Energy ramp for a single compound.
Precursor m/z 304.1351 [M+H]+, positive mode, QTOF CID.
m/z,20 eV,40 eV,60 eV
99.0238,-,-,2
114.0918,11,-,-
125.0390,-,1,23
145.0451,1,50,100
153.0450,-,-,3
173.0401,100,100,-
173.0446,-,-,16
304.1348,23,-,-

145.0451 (C10H6F+) becomes the base peak at high energy, while 173.0401 (C11H6FO+) holds that role at low energy.
Q: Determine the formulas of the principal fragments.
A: 173.0401 C11H6FO+; 145.0451 C10H6F+; 125.0390 C10H5+; 114.0918 C6H12NO+
Q: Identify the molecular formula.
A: C17H18FNO3
Q: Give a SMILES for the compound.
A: COC1CC(CO)N(C(=O)c2ccc(F)c3ccccc23)C1
